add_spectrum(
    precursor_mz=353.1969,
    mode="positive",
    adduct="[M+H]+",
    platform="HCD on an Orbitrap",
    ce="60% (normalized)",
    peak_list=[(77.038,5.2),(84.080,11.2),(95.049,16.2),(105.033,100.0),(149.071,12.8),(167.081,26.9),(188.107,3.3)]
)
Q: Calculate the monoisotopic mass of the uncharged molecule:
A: 352.1899
Q: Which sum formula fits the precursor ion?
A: C20H25N4O2+
Q: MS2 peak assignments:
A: 188.107 C12H14NO+; 149.071 C8H9N2O+; 105.033 C7H5O+; 95.049 C6H7O+; 84.080 C5H10N+; 77.038 C6H5+
Q: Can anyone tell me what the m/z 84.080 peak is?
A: C5H10N+
Q: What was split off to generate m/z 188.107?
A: C8H11N3O
Q: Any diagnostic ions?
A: 105.033 = benzoyl; 84.080 = tetrahydropyridinium (piperidine type); 77.038 = phenyl
Q: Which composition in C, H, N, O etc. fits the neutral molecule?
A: C20H24N4O2
Q: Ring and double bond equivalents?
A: 11
Q: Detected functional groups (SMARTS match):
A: amide; benzene ring; piperidine; pyrazole
Q: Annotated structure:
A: n1[nH]c2c(c1C(=O)NC1CCCN(C(=O)c3ccccc3)C1)CCCC2
